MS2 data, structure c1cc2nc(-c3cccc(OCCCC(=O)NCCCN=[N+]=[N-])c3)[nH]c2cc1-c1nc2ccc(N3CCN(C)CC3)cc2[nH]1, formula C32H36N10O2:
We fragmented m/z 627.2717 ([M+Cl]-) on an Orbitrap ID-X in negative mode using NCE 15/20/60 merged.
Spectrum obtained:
mz: 627.2690 591.2933 423.1924 422.1845 394.1893 366.1338 364.1189 352.1187 339.1109
abundance: 4 100 72 11 22 3 23 18 13
ann: - [C32H35N10O2-] [C25H23N6O-] - - - [C22H14N5O-] [C21H14N5O-] -
